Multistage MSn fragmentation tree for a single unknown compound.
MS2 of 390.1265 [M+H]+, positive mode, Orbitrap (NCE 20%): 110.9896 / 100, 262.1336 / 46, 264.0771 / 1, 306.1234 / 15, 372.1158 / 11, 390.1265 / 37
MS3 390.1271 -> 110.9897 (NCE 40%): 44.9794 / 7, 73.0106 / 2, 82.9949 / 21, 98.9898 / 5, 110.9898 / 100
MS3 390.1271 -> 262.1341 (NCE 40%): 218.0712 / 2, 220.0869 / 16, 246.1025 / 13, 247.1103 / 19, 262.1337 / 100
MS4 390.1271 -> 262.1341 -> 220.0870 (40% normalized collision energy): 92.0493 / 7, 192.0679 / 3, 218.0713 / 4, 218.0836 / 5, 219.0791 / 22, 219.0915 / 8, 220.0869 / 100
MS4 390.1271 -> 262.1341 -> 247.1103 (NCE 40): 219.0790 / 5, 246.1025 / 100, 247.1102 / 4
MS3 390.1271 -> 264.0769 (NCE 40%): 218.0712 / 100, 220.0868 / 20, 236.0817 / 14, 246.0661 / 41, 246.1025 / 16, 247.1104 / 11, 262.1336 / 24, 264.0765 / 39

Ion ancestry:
C22H20N3O2S+ -(C17H17N3O)-> C5H3OS+
C22H20N3O2S+ -(C5H4O2S)-> C17H16N3+ -(C3H6)-> C14H10N3+
C22H20N3O2S+ -(C5H4O2S)-> C17H16N3+ -(CH3)-> C16H13N3+
C22H20N3O2S+ -(C7H10S)-> C15H10N3O2+
1. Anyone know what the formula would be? C22H19N3O2S
2. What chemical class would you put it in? Benzene and substituted derivatives / Anilides
3. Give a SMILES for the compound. CC(C)c1ccc(NC(=O)c2cccs2)c(-c2nc3ccccc3[nH]c2=O)c1
